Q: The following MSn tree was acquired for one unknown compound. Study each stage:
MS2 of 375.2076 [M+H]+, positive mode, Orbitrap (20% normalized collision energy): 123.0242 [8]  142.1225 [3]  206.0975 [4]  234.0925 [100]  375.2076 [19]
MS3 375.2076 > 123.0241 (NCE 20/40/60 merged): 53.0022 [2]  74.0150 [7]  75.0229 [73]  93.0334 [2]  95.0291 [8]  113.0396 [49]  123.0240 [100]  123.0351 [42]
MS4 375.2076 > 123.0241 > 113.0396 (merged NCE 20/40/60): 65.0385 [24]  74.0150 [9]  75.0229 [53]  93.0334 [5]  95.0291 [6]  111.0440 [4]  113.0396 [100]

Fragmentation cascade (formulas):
C21H28FN2O3+ -(C14H24N2O2)-> C7H4FO+
- Formula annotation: C21H27FN2O3
- Structure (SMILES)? O=C(c1ccc(F)cc1)N1CCCC(C(=O)N2CCOC3CCCCC32)C1
